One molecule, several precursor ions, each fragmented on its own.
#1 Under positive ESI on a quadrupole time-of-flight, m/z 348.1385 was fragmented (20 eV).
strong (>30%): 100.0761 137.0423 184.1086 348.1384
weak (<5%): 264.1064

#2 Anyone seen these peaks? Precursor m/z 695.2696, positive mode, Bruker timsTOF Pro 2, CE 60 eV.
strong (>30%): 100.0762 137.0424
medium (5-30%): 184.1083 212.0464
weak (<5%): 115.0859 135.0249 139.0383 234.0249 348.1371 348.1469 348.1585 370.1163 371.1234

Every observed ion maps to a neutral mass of 347.1312 from 348.1385 as [M+H]+; 347.1312 from 695.2696 as [2M+H]+.
formula	C17H21N3O3S
fragments	from the [M+H]+ precursor, 184.1086 C8H14N3O2+; 137.0423 C8H9S+; 100.0761 C5H10NO+
smiles	C1Cc2sccc2C(C(=O)N2CC(OC)CC2c2nc(C)no2)C1
